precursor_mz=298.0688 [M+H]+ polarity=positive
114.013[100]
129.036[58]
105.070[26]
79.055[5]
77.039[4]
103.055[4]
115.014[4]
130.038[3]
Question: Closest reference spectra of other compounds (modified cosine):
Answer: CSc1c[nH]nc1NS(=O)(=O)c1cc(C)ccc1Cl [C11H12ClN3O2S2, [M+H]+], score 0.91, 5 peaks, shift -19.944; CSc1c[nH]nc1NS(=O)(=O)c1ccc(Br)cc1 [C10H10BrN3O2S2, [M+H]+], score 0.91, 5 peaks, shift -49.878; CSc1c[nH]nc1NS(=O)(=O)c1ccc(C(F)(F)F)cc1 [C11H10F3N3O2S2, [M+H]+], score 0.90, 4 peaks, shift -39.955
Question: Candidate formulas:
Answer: C12H15N3O2S2 (+3.2 ppm), C7H15F4N3OS2 (+7.6 ppm), C14H16ClNO2S (+8.4 ppm); 52 CHNOPSFCl formulas within 10 ppm
Question: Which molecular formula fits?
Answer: C12H15N3O2S2
Question: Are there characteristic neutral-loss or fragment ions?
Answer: 77.039 = phenyl
Question: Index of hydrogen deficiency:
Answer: 7
Question: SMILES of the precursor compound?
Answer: Cc1ccc(S(=O)(=O)Nc2n[nH]cc2SC)cc1C
Question: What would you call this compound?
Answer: 3,4-dimethyl-N-[4-(methylsulfanyl)-1H-pyrazol-3-yl]benzene-1-sulfonamide
Question: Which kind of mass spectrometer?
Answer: Bruker timsTOF Pro 2
Question: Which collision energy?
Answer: 40 eV
Question: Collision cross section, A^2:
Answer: 167.9
